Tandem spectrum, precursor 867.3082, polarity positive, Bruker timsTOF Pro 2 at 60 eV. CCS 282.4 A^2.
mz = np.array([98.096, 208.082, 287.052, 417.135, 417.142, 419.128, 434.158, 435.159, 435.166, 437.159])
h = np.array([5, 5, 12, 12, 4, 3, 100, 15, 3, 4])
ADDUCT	[2M+H]+
NEUTRAL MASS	433.1494
FORMULA	C21H27N3O3S2
SMILES	Cc1cccc2c1CN(S(=O)(=O)c1ccsc1C(=O)NCC1CCCCN1)CC2
